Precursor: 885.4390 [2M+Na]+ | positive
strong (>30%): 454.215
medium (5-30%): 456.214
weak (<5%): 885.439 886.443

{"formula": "C23H33N3O3S", "instrument": "Bruker timsTOF Pro 2", "collision_energy": "20/40/60 eV combined", "ccs": "288.6"}
